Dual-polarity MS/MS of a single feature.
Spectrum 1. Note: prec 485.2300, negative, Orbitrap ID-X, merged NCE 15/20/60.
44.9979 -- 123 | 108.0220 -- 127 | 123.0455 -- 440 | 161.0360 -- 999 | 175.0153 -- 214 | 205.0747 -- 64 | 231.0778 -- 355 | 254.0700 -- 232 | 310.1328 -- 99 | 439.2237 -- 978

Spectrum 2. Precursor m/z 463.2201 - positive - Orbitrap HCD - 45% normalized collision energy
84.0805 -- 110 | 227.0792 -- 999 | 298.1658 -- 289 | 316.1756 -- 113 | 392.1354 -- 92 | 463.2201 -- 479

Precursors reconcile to 440.2318 from 485.2300 as [M+HCOO]-; 440.2309 from 463.2201 as [M+Na]+.
Predicted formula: C25H32N2O5
Assign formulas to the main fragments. from the [M+Na]+ precursor, 392.1354 C20H21N2NaO5+, 316.1756 C16H25N2NaO3+, 227.0792 C11H12N2NaO2+, 84.0805 C5H10N+
Structure, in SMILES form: COc1cccc(OCC(=O)Nc2ccc3c(c2)N(CCC(C)C)C(=O)C(C)(C)CO3)c1
